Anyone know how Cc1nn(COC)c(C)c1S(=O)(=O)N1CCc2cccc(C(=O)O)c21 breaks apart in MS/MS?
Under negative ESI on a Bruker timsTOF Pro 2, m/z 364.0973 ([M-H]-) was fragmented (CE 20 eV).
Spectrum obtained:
Product m/z|relative abundance
172.031|51
202.042|214
203.050|360
219.045|35
224.119|310
288.081|36
320.107|1000
364.096|202
